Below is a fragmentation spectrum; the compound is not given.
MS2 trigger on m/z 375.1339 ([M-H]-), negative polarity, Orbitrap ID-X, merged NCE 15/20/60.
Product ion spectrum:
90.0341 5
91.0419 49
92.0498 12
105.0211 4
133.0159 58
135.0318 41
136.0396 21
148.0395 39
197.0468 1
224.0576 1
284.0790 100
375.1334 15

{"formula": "C22H20N2O4", "smiles": "COc1cccc(C=NNc2ccccc2C(=O)O)c1OCc1ccccc1"}
